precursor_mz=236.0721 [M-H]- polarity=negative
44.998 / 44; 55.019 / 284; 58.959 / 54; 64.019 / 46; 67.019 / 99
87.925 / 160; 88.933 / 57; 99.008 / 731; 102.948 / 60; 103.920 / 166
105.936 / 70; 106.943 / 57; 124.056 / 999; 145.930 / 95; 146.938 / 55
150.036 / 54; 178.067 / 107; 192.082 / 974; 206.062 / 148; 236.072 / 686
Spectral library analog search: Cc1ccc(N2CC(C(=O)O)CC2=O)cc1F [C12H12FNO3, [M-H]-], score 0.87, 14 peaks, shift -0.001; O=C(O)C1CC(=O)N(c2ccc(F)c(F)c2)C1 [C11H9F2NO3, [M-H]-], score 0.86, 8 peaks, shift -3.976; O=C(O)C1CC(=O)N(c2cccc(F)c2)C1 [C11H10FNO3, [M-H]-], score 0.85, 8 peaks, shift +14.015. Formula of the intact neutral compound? C12H12FNO3. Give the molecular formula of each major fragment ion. 206.062 C11H9FNO2-; 192.082 C11H11FNO-; 178.067 C10H9FNO-; 150.036 C8H5FNO-; 124.056 C7H7FN-; 99.008 C4H3O3-; 67.019 C4H3O-; 55.019 C3H3O-. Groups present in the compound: carboxylic acid, lactam, benzene ring, aryl fluoride. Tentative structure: Cc1cc(N2CC(C(=O)O)CC2=O)ccc1F. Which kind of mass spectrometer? Orbitrap ID-X, MSn scans merged into one pseudo-MS2. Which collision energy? NCE 20/30/40/60 merged.
